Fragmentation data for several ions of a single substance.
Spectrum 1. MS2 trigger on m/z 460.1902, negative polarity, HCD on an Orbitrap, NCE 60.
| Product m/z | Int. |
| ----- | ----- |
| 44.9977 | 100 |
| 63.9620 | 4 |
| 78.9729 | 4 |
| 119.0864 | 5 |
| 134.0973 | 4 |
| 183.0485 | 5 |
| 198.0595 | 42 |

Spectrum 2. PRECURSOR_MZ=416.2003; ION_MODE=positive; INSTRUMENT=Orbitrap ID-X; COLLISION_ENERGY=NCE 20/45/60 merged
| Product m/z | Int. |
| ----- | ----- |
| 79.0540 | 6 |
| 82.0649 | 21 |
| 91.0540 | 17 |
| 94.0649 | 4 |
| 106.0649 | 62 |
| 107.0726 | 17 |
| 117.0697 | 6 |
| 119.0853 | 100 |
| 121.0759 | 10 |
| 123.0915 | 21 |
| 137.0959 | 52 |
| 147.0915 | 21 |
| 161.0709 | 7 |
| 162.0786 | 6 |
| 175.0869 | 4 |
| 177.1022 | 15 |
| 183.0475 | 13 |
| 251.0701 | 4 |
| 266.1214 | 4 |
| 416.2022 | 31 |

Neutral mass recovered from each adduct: 415.1920 from 460.1902 as [M+HCOO]-, 415.1930 from 416.2003 as [M+H]+.
Question: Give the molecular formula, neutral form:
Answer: C22H29N3O3S
Question: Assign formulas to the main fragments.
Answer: from the [M+H]+ precursor, 147.0915 C9H11N2+; 123.0915 C7H11N2+; 119.0853 C9H11+; 106.0649 C7H8N+; 82.0649 C5H8N+
Question: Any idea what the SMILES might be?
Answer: Cc1cc(C)c(S(=O)(=O)N2CCC(C(=O)NCc3ccc(C)nc3)CC2)c(C)c1
